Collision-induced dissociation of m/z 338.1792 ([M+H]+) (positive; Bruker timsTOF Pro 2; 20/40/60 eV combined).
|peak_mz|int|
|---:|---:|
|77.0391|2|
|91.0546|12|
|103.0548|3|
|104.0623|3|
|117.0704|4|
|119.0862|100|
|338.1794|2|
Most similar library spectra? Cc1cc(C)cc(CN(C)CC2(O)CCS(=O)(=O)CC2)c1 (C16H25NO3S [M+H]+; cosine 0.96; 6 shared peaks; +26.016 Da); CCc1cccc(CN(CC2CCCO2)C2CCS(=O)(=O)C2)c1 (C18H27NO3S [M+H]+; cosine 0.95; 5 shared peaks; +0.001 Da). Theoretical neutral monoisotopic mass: 337.1712. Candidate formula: C18H27NO3S. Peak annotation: 119.0862 C9H11+; 117.0704 C9H9+; 91.0546 C7H7+. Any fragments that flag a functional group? 91.0546 = benzyl/tropylium, 77.0391 = phenyl. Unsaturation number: 6. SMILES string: Cc1cccc(C)c1CN(CC1CCCO1)C1CCS(=O)(=O)C1.
